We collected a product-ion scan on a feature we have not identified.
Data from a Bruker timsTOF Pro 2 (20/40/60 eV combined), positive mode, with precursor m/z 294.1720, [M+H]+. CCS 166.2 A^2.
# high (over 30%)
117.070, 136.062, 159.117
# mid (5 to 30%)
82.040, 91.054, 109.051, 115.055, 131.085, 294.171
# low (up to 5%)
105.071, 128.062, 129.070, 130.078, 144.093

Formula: C17H19N5
Smiles: CC1(C)CCc2ccccc2C1Nc1nccn2cnnc12
Name: N-(2,2-dimethyl-1,2,3,4-tetrahydronaphthalen-1-yl)-[1,2,4]triazolo[4,3-a]pyrazin-8-amine
